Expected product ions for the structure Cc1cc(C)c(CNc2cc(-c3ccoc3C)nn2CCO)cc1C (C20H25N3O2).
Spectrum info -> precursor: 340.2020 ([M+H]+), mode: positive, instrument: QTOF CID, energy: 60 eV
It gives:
77.039 8 C6H5+
91.055 22 C7H7+
105.070 46 C8H9+
115.055 12 C9H7+
117.070 16 C9H9+
118.078 14 C9H10+
131.086 7 C10H11+
133.102 100 C10H13+
CCS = 190.5
